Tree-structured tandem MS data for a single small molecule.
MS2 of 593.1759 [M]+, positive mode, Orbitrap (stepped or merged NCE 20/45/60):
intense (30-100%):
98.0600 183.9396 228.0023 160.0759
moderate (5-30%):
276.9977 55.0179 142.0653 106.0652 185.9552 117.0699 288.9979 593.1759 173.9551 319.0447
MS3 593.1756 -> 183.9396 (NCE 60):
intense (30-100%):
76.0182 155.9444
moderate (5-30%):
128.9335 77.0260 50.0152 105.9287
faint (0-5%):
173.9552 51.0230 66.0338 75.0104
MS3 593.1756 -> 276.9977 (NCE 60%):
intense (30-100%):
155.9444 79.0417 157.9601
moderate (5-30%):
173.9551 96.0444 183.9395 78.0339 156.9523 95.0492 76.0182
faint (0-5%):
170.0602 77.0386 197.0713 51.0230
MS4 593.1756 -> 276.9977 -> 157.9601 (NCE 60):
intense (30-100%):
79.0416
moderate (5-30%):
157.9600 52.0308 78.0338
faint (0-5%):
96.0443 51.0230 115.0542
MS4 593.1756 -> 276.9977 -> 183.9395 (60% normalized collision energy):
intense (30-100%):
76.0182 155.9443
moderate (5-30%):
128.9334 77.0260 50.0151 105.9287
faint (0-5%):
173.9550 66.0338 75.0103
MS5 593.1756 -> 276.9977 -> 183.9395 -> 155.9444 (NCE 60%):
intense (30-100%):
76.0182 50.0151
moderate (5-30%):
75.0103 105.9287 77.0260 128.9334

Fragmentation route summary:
C30H34BrN4O4+ -(C24H31N3O3)-> C6H3BrNO+
C30H34BrN4O4+ -(C18H24N2O3)-> C12H10BrN2O+ -(C7H5NO)-> C5H5BrN+
C30H34BrN4O4+ -(C18H24N2O3)-> C12H10BrN2O+ -(C6H7N)-> C6H3BrNO+ -(CO)-> C5H3BrN+
Suggest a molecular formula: C30H34BrN4O4+
Structure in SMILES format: CCC[n+]1cc(Br)cc(C(=O)N(CCC(=O)NCCOC(=O)N2CCc3ccccc3C2)c2ccccc2)c1
